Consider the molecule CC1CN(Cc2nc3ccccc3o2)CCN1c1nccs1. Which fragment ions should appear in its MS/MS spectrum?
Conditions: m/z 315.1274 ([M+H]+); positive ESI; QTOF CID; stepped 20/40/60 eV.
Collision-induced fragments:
ions <- data.frame(peak_mz = c(94.066, 96.081, 100.022, 101.017, 127.033, 139.033, 141.048, 167.064, 181.068, 196.091, 198.088, 315.128),
  i = c(89, 354, 72, 95, 475, 104, 333, 77, 55, 1000, 55, 979))
